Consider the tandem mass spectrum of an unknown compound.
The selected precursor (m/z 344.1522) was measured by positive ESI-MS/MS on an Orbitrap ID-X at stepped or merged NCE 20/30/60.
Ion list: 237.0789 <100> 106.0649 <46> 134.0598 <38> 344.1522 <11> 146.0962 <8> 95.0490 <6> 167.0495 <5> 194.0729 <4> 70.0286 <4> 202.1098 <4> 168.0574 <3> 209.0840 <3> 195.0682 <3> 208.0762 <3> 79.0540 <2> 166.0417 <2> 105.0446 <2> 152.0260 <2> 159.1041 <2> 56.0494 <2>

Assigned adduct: [M+H]+. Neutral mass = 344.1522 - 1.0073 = 343.1449 Da.
Mass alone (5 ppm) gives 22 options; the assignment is C19H22ClN3O, error -0.6 ppm, RDBE 10.
Main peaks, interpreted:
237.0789 C12H14ClN2O+, loss of C7H9N
194.0729 C11H13ClN+, loss of C8H10N2O
168.0574 C9H11ClN+, loss of C10H12N2O
146.0962 C10H12N+, loss of C9H11ClN2O
134.0598 C8H8NO+, loss of C11H15ClN2
106.0649 C7H8N+, loss of C12H15ClN2O
70.0286 C3H4NO+, loss of C16H19ClN2
Which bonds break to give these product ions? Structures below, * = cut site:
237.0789 *C(=O)N1CCN(c2ccc(C)c(Cl)c2)CC1
194.0729 *CCN(CC*)c1ccc(C)c(Cl)c1
134.0598 *C(=O)N(C)c1ccccc1
106.0649 *N(C)c1ccccc1
So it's c1(N2CCN(C(=O)N(C)c3ccccc3)CC2)ccc(C)c(Cl)c1, which fits C19H22ClN3O.
